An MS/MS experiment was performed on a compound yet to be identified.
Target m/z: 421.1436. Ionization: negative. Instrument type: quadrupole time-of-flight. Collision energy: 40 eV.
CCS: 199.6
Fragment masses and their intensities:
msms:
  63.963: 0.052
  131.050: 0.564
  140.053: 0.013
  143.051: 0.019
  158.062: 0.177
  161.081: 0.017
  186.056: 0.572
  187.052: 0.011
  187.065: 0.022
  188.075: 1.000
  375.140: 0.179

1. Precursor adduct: [M+HCOO]-
2. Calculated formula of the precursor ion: C20H25N2O6S-
3. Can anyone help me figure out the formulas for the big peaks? 188.075 C8H14NO2S-; 186.056 C11H8NO2-; 131.050 C9H7O-
4. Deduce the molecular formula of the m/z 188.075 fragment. C8H14NO2S-
5. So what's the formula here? C19H24N2O4S
6. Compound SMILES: Cc1c(CNC(=O)N2CCCC3(CCS(=O)(=O)C3)C2)oc2ccccc12
